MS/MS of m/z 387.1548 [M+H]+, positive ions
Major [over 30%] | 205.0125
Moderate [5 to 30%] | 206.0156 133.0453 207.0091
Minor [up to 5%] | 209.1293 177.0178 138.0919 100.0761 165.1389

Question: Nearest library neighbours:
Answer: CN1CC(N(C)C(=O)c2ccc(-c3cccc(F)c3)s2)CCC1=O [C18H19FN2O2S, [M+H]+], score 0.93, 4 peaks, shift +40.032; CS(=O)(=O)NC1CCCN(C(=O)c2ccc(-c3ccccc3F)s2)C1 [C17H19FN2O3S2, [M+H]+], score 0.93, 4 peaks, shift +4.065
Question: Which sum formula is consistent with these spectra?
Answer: C21H23FN2O2S
Question: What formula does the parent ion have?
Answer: C21H24FN2O2S+
Question: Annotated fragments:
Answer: 209.1293 C11H17N2O2+; 205.0125 C11H6FOS+
Question: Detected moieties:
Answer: amide, lactam, benzene ring, piperidine, thiophene, aryl fluoride
Question: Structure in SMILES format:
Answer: O=C(c1ccc(-c2ccc(F)cc2)s1)N1CCC(N2CCCCC2=O)CC1
Question: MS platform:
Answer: Bruker timsTOF Pro 2
Question: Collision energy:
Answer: 40 eV
Question: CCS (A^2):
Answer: 194.8
